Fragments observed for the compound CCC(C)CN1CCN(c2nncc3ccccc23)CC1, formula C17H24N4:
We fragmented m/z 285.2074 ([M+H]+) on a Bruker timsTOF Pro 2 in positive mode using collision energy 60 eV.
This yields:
strong (>30%): 102.0344 129.0468 131.0612 170.0726 172.0879
medium (5-30%): 89.0391 104.0501 115.0549 116.0507 117.0578 128.0502 145.0773 146.0725 155.0611 156.0685 158.0734 169.0771 182.0727 198.1037
Collision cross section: 167.2
